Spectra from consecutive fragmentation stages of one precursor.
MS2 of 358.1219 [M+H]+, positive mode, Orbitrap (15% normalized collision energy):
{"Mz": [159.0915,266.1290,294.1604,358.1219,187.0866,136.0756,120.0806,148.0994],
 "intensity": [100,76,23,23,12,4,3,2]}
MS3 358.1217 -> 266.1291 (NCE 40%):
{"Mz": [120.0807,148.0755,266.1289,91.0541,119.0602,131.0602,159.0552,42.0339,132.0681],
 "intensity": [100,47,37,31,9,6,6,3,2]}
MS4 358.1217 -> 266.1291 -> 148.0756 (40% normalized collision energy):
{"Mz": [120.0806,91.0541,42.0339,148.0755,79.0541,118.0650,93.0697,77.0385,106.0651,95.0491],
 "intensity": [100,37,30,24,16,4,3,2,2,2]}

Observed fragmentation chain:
C18H20N3O3S+ -(C2H4O2S)-> C16H16N3O+ -(C7H6N2)-> C9H10NO+
Formula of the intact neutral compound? C18H19N3O3S. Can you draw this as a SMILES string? CN(C(=O)CN1c2ccccc2N(C2CC2)S1(=O)=O)c1ccccc1.
